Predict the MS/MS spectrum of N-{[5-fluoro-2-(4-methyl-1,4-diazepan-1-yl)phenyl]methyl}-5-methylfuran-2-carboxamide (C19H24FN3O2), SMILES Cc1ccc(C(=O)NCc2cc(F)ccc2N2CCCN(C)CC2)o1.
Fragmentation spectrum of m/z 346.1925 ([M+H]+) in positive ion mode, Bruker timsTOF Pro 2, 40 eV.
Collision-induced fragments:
221.1454[15] <C13H18FN2+>,209.1453[18] <C12H18FN2+>,206.1221[14] <C12H15FN2+>,193.1135[16] <C11H14FN2+>,190.1034[10] <C12H13FN+>,178.1032[66] <C11H13FN+>,176.0875[19] <C11H11FN+>,164.0878[44] <C10H11FN+>,152.0871[25] <C9H11FN+>,150.0719[24] <C9H9FN+>,138.0720[47] <C8H9FN+>,136.0561[40] <C8H7FN+>,109.0288[100] <C6H5O2+>,84.0807[30] <C5H10N+>,82.0650[11] <C5H8N+>
CCS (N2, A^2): 178.7
